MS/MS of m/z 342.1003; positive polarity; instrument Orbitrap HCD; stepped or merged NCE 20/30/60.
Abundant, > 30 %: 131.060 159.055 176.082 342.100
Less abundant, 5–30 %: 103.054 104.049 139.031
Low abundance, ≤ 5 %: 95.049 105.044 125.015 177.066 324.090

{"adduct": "[M+H]+", "formula": "C18H16ClN3O2", "smiles": "O=C(CCc1cccc(Cl)c1)NCc1nccnc1-c1ccco1"}
